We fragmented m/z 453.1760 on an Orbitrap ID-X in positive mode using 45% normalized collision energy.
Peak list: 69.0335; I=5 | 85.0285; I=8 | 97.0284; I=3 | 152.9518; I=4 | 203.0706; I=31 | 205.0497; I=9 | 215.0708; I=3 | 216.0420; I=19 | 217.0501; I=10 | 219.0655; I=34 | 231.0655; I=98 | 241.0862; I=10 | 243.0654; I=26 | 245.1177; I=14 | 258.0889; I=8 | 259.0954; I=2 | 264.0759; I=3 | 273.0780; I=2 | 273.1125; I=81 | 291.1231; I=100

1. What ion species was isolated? [M+H]+
2. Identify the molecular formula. C22H28O10
3. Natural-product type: Polyketides / Chromanes / Chromones
4. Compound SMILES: COc1c2c(cc3oc(C)cc(=O)c13)OC(C(C)(C)OC1OC(CO)C(O)C(O)C1O)C2
5. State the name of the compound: 5-O-Methylvisammioside
6. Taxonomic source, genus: Saposhnikovia
